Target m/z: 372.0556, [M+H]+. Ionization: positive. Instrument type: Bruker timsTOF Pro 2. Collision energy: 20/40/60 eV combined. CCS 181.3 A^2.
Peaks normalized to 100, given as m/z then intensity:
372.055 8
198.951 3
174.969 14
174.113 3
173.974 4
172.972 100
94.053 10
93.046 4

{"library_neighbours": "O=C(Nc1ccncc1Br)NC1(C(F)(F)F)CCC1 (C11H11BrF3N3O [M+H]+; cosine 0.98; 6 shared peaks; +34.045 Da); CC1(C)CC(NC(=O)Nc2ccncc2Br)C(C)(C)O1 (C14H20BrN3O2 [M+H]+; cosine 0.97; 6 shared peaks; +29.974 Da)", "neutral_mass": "371.0481", "formula": "C14H18BrN3O4", "fragments": "198.951 C6H4BrN2O+, 172.972 C5H6BrN2+, 94.053 C5H6N2+, 93.046 C5H5N2+", "smiles": "COC(=O)CC1(NC(=O)Nc2ccncc2Br)CCOCC1", "name": "methyl 2-(4-{[(3-bromopyridin-4-yl)carbamoyl]amino}oxan-4-yl)acetate"}
